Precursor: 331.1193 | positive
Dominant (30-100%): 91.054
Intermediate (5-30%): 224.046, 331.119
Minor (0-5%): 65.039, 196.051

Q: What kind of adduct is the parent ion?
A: [M+H]+
Q: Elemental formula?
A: C19H14N4O2
Q: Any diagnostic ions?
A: 91.054 = benzyl/tropylium
Q: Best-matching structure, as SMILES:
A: N#Cc1cnc(Oc2cccc(C(=O)NCc3ccccc3)c2)cn1
Q: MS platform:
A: Bruker timsTOF Pro 2
Q: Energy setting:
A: stepped 20/40/60 eV
Q: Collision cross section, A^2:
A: 187.9
